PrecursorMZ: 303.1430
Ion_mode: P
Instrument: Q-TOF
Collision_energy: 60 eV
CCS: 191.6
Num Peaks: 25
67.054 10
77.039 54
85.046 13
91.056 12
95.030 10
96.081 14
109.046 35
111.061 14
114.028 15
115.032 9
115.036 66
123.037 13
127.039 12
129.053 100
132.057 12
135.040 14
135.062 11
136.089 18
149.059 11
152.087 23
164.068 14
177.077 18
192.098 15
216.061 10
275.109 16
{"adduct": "[M+H]+", "formula": "C13H17F3N4O", "smiles": "Cn1nncc1C(=O)N1CCC(C(F)(F)F)C2(CCC2)C1"}
